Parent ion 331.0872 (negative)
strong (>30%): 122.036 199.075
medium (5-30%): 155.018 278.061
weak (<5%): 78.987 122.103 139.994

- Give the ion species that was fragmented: [M-H]-
- Calc. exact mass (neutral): 332.0943
- Candidate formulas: C15H16N4O3S (+0.5 ppm), C10H19F3N4OS2 (-2.3 ppm), C15H14ClFN6 (-2.3 ppm), C12H17FN4O4S (-2.9 ppm); 79 CHNOPSFCl formulas within 10 ppm
- Molecular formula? C15H16N4O3S
- Write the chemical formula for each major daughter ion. 278.061 C12H12N3O3S-; 155.018 C7H7O2S-; 122.036 C5H4N3O-
- Present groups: amide; sulfone; nitrile; benzene ring; pyrazole
- Any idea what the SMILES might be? Cc1cc(NC(=O)c2ccc(S(C)(=O)=O)cc2)n(CCC#N)n1
- Instrument: Bruker timsTOF Pro 2
- Collision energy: 40 eV
- CCS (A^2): 182.2
